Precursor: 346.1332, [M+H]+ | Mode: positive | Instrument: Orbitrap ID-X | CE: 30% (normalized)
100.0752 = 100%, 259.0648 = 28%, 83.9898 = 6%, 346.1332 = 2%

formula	C16H19N5O2S
neutral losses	C4H9NO (morpholine) to 259.0648
groups	tertiary amine; benzene ring; morpholine
smiles	CCOc1ccccc1-c1nn2c(CN3CCOCC3)nnc2s1
